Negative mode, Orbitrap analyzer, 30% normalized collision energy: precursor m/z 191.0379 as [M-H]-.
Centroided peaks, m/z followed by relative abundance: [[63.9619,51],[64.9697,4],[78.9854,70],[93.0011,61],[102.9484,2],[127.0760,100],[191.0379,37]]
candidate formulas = C8H5FN4O (+2.3 ppm), C7H12O4S (-2.4 ppm), C5H6F2N4O2 (-3.7 ppm); 5 CHNOPSFCl formulas within 5 ppm
formula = C7H12O4S
groups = carboxylic acid, sulfone
smiles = CC1CC(C(=O)O)CCS1(=O)=O
